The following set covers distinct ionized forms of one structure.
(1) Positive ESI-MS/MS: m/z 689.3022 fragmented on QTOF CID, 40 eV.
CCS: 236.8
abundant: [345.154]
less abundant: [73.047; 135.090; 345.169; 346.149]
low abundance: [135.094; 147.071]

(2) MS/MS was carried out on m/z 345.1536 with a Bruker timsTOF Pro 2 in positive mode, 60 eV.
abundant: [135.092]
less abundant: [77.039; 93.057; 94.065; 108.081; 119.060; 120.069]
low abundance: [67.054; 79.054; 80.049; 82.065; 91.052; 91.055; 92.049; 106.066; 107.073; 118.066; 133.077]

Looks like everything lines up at 344.1475 from 689.3022 as [2M+H]+; 344.1463 from 345.1536 as [M+H]+ neutral.
Formula	C15H19F3N4O2
Fragments	from the [M+H]+ precursor, 135.092 C8H11N2+, 120.069 C7H8N2+, 119.060 C7H7N2+, 108.081 C7H10N+, 94.065 C6H8N+
Smiles	Cn1ncc2c1CCCC2NC(=O)C1CC(=O)N(CC(F)(F)F)C1
